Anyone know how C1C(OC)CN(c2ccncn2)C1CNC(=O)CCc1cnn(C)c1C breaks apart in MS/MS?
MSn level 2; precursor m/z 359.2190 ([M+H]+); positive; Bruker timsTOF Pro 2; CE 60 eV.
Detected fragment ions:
high (above 30% of base peak): 109.077 [C6H9N2+] 120.056 [C6H6N3+] 160.088 [C9H10N3+] 192.114 [C10H14N3O+] | mid (5-30%): 82.066 [C5H8N+] 108.056 [C5H6N3+] 137.059 [C8H9O2+]
